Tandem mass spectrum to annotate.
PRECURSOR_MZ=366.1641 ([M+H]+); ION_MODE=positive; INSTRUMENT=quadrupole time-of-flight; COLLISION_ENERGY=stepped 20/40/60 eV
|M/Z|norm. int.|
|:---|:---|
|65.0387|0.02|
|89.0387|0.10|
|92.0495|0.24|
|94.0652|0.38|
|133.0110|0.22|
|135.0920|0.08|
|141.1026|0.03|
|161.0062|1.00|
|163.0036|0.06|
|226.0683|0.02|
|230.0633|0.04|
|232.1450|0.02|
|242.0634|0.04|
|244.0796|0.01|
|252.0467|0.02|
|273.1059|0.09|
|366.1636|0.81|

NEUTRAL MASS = 365.1562
PRECURSOR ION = C21H24N3OS+
FRAGMENTS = 273.1059 C15H17N2OS+; 242.0634 C14H12NOS+; 230.0633 C13H12NOS+; 161.0062 C9H5OS+; 135.0920 C8H11N2+; 133.0110 C8H5S+; 94.0652 C6H8N+; 92.0495 C6H6N+
FORMULA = C21H23N3OS
RDBE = 12
GROUPS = amide, tertiary amine, benzene ring, pyridine, pyrrolidine, thiophene
SMILES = CN(Cc1cccnc1)CC1CCN(C(=O)c2cc3ccccc3s2)C1
